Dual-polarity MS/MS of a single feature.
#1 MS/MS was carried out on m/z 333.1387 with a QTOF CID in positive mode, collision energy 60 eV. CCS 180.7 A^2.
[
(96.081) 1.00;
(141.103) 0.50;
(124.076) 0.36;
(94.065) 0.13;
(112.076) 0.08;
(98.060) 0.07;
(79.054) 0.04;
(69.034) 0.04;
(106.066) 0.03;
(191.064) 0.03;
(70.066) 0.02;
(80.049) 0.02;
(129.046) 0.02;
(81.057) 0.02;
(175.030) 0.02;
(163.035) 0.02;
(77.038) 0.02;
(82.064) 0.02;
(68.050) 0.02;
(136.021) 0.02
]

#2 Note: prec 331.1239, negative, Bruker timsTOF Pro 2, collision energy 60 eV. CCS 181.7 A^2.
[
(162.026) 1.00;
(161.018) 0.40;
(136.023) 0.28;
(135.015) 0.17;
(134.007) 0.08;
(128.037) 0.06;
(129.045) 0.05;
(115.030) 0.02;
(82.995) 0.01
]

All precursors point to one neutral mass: 332.1314 from 333.1387 as [M+H]+; 332.1312 from 331.1239 as [M-H]-.
Molecular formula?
C16H20N4O2S
Top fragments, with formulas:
from the [M-H]- precursor, 162.026 C8H6N2S-, 161.018 C8H5N2S-, 136.023 C7H6NS-, 135.015 C7H5NS-, 134.007 C7H4NS-
Translate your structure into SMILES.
C1CCc2c1sc(NC(=O)C(C)N1CCC(C(N)=O)C1)c2C#N
